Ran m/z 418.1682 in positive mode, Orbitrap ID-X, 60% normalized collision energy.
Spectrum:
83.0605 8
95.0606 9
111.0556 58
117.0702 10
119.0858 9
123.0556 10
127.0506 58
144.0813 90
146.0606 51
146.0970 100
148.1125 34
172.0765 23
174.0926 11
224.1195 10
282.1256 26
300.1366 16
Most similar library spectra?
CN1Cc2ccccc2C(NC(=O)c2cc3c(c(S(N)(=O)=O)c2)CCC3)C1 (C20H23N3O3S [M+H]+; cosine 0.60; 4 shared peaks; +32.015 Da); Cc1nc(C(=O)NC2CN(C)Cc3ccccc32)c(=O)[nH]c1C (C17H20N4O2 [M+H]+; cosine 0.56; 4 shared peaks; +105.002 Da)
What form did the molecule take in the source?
[M+H]+
Neutral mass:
417.1601
Molecular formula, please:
C23H20FN5O2
Identify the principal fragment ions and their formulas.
148.1125 C10H14N+, 146.0970 C10H12N+, 144.0813 C10H10N+
rdbe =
16
Tentative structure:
Cc1nc(-c2noc(-c3ccc(F)cc3)n2)cn1CC(=O)Nc1ccc2c(c1)CCC2
